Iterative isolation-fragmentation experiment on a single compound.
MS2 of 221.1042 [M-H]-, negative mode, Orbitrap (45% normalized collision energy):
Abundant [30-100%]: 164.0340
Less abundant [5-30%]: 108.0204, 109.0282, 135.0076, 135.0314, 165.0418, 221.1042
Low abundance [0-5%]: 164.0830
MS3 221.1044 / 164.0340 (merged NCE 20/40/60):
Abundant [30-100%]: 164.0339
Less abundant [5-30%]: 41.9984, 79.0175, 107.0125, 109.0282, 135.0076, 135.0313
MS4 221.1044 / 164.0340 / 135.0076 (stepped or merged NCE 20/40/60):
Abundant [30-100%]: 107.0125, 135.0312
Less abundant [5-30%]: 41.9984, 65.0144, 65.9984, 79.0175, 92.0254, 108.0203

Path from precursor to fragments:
C10H13N4O2-, minus C4H9 gives C6H4N4O2-, minus CH3N gives C5HN3O2-
1. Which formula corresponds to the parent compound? C10H14N4O2
2. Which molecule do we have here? 3-Isobutyl-1-methylxanthine
3. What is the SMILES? CC(C)Cn1c(=O)n(C)c(=O)c2[nH]cnc21
